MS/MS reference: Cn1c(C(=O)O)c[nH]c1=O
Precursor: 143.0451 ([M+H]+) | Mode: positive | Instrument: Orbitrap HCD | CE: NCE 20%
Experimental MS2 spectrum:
mass:
143.045 99.055
Height:
1.00 0.17
